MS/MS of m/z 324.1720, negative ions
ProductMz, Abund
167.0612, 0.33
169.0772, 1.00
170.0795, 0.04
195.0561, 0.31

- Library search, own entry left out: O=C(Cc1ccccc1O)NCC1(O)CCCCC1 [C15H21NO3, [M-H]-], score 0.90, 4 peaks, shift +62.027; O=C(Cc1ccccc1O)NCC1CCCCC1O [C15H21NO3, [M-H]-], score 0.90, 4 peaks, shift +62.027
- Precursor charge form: [M-H]-
- What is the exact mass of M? 325.1790
- Which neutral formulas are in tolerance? C19H23N3O2 (+0.8 ppm), C11H28ClN7S (-7.0 ppm), C16H27N3O2S (-9.6 ppm); 28 CHNOPSFCl formulas within 10 ppm
- Proposed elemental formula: C19H23N3O2
- Identify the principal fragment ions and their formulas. 195.0561 C12H7N2O-, 169.0772 C11H9N2-, 167.0612 C11H7N2-
- What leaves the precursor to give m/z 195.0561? C7H15NO
- Give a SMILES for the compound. CC1CN(C(=O)Nc2cccnc2-c2ccccc2)CC(C)(C)O1
- MS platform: Bruker timsTOF Pro 2
- Energy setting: 40 eV
- Collision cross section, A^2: 180.7
